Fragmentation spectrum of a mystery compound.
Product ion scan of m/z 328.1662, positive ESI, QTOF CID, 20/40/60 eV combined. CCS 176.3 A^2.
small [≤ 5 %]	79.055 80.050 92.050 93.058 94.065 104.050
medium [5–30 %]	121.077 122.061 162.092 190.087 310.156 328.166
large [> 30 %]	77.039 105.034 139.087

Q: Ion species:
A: [M+H]+
Q: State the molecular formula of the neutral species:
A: C18H21N3O3
Q: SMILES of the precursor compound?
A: CCC(NC(=O)c1ccccc1)C(=O)NCc1cccc(CO)n1
